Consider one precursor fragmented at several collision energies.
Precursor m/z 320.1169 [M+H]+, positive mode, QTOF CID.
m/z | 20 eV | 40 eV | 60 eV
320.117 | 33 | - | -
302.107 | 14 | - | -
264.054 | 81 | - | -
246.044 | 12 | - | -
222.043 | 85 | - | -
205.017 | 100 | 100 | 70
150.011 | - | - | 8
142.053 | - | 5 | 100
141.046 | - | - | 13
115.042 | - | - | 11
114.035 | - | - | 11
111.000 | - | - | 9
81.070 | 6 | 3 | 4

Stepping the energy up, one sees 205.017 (C10H6ClN2O+) lose its lead to 142.053 (C9H6N2+).
Which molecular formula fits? C16H18ClN3O2
What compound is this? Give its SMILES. CC1(C)CC(NC(=O)c2ccn(-c3ccc(Cl)cc3)n2)CO1
